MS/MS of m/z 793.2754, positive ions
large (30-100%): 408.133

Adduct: [2M+Na]+
Neutral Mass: 385.1426
Formula: C23H19N3O3
Instrument: Bruker timsTOF Pro 2
Collision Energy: 20 eV
Ccs: 271.7
